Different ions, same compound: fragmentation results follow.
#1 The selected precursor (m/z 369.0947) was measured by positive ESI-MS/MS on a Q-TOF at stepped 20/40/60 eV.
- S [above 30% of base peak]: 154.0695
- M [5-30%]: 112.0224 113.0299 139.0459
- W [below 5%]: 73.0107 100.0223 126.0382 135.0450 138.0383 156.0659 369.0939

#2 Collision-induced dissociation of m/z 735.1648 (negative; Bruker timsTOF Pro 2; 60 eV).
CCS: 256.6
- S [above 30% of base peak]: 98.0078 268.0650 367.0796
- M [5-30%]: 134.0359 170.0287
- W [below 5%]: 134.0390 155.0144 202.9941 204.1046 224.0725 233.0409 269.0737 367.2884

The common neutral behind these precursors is 368.0874 from 369.0947 as [M+H]+, 368.0860 from 735.1648 as [2M-H]-.
1. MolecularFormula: C16H20N2O4S2
2. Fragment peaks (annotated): from the [2M-H]- precursor, 268.0650 C12H14NO4S-, 170.0287 C7H8NO2S-, 98.0078 C4H4NS-
3. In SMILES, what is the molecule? CCC(C)(NS(=O)(=O)Cc1cccc(C(=O)O)c1)c1nc(C)cs1
4. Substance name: 3-({[2-(4-methyl-1,3-thiazol-2-yl)butan-2-yl]sulfamoyl}methyl)benzoic acid
